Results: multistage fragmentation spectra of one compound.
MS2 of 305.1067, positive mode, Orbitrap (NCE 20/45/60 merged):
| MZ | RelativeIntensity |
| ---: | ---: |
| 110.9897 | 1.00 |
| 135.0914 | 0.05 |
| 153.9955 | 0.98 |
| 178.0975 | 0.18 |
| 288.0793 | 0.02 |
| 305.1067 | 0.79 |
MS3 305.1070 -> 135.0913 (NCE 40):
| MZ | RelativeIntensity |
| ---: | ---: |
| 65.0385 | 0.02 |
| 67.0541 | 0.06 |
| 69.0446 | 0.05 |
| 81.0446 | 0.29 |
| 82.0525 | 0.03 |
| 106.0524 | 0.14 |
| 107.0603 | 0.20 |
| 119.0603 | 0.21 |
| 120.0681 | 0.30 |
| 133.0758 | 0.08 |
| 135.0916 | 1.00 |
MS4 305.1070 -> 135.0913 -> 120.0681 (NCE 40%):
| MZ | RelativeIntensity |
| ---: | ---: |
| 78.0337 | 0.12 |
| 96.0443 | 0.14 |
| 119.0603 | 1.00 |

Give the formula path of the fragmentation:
C14H17N4O2S+ -(C6H6N2O2S)-> C8H11N2+ -(CH3)-> C7H8N2+
Adduct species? [M+H]+. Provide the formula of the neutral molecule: C14H16N4O2S. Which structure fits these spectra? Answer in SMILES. NC(=O)c1ccc(C(=O)N2CCC(c3ncc[nH]3)CC2)s1.
